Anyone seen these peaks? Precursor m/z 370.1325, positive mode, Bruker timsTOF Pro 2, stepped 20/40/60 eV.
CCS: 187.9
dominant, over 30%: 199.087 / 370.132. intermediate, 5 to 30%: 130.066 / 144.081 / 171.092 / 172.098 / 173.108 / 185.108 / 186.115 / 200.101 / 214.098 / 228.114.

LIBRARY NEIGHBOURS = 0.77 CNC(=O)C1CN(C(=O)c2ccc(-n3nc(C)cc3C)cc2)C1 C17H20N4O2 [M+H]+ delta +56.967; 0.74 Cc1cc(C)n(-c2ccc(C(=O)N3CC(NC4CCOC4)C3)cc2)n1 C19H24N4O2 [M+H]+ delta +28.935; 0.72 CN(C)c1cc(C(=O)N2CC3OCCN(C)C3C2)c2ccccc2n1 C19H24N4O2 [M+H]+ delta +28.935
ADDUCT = [M+H]+
NEUTRAL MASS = 369.1244
CANDIDATE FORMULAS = C13H25ClF4NO2P (+1.3 ppm), C18H19N5O2S (-2.0 ppm), C20H20ClN3O2 (+2.2 ppm), C12H23F4NO5S (+5.2 ppm); 90 CHNOPSFCl formulas within 10 ppm
FORMULA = C20H20ClN3O2
FRAGMENTS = 228.114 C13H14N3O+; 214.098 C12H12N3O+; 199.087 C12H11N2O+; 173.108 C11H13N2+; 171.092 C11H11N2+
GROUPS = amide, benzene ring, pyrazole, aryl chloride
SMILES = Cc1nn(-c2ccccc2)c(C)c1C(=O)NCCOc1ccc(Cl)cc1
